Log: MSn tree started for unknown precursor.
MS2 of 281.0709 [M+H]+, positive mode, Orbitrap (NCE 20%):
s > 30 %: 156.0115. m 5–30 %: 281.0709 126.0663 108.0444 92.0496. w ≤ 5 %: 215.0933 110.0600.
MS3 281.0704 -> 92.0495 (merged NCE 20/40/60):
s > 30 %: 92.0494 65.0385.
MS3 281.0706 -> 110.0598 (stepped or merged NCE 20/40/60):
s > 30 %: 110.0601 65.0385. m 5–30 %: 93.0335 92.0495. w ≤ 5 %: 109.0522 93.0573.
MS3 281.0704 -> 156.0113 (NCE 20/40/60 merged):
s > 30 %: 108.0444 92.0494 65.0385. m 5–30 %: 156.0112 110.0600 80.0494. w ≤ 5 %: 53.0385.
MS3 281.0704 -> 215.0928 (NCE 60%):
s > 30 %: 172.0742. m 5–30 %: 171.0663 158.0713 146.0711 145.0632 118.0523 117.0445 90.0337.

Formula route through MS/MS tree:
C11H13N4O3S+ -(C5H7N3O3S)-> C6H6N+
C11H13N4O3S+ -(C5H7N3O)-> C6H6NO2S+
{"formula": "C11H12N4O3S", "class": "Benzene and substituted derivatives / Benzenesulfonamides", "smiles": "COc1nccnc1NS(=O)(=O)c1ccc(N)cc1", "name": "Sulfalene"}
